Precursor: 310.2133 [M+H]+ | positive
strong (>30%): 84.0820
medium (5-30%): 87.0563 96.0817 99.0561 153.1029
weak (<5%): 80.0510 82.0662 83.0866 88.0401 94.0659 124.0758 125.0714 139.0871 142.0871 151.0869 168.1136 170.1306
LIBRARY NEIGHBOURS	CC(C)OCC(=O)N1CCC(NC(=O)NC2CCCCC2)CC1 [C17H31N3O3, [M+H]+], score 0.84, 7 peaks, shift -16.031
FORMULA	C16H27N3O3
FRAGMENTS	153.1029 C8H13N2O+, 151.0869 C8H11N2O+, 142.0871 C7H12NO2+, 99.0561 C4H7N2O+, 96.0817 C6H10N+, 87.0563 C3H7N2O+, 84.0820 C5H10N+, 82.0662 C5H8N+
SMILES	O=C(COC1CCCCC1)N1CCCC(N2CCNC2=O)C1
INSTRUMENT	Bruker timsTOF Pro 2
COLLISION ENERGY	60 eV
CCS	174.7
